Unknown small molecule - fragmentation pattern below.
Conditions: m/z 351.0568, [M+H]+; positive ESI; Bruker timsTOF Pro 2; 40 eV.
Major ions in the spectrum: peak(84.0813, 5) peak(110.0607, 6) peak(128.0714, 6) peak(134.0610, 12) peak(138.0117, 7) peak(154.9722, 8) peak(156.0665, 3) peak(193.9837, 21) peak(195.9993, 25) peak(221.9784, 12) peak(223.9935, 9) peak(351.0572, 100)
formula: C16H15ClN2O3S
smiles: O=C(O)C1CCN(C(=O)c2cnc(-c3ccccc3Cl)s2)CC1
